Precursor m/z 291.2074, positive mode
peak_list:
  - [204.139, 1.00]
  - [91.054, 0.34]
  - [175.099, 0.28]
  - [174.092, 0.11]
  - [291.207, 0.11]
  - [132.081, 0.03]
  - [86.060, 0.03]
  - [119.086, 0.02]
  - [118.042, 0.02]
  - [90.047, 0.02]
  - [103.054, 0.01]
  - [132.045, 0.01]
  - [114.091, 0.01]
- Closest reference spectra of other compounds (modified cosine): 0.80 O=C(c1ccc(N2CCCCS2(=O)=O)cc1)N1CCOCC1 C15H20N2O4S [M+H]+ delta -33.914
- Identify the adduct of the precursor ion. [M+H]+
- Give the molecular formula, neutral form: C17H26N2O2
- Peak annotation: 204.139 C13H18NO+, 175.099 C11H13NO+, 91.054 C7H7+
- NEUTRAL_LOSSES: C4H9NO (morpholine) to 204.139
- Note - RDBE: 6
- What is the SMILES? CCC(C(=O)N(C)CCN1CCOCC1)c1ccccc1
- Instrument: Bruker timsTOF Pro 2
- Collision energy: 20/40/60 eV combined
- Collision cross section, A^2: 168.8
